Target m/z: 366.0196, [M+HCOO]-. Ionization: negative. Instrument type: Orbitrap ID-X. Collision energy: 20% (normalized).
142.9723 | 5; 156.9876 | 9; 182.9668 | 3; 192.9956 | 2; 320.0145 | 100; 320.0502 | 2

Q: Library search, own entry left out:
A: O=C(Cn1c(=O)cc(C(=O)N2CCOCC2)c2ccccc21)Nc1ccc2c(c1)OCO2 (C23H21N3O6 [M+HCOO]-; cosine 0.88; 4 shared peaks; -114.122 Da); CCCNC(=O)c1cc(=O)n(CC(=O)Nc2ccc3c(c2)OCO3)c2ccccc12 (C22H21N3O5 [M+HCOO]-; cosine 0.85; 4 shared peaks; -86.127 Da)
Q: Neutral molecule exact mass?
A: 321.0226
Q: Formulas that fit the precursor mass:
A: C16H7N3O3S (+1.8 ppm), C8H11F3NO7P (-3.5 ppm), C15H12ClNO3S (-3.9 ppm); 40 CHNOPSFCl formulas within 5 ppm
Q: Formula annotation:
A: C15H12ClNO3S
Q: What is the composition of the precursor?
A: C16H13ClNO5S-
Q: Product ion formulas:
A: 320.0145 C15H11ClNO3S-, 156.9876 C7H6ClS-, 142.9723 C6H4ClS-
Q: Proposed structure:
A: O=C(CSc1ccc(Cl)cc1)Nc1ccc2c(c1)OCO2
